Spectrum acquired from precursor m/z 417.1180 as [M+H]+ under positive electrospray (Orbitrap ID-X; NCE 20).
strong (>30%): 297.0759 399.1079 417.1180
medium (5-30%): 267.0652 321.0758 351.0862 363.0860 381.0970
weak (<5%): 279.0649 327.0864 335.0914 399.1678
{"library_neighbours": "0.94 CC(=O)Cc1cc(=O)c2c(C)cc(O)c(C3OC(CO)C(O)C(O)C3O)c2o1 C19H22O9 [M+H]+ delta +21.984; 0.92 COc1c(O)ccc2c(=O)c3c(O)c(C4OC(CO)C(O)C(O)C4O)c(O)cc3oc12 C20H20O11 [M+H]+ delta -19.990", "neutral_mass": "416.1107", "formula": "C21H20O9", "fragments": "399.1079 C21H19O8+, 381.0970 C21H17O7+, 297.0759 C17H13O5+", "rdbe": "12", "class": "Isoflavonoids / Isoflavonoid C-glycosides", "np_class": "Shikimates and Phenylpropanoids / Isoflavonoids", "groups": "phenol; alcohol; benzene ring", "smiles": "O=c1c(-c2ccc(O)cc2)coc2c(C3OC(CO)C(O)C(O)C3O)c(O)ccc12", "name": "Puerarin", "main_family": "Fabaceae"}
